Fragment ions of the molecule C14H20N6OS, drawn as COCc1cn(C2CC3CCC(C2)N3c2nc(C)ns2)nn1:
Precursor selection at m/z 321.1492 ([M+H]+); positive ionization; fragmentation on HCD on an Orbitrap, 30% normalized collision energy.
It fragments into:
    67.0543(0.07) (C5H7+)
    86.0602(0.02)
    91.0544(0.03) (C7H7+)
    93.0701(0.39) (C7H9+)
    116.0280(0.50) (C3H6N3S+)
    128.0281(0.06) (C4H6N3S+)
    135.0922(0.10)
    180.0599(0.03) (C8H10N3S+)
    208.0915(1.00)
    220.0916(0.34)
    261.1185(0.04)
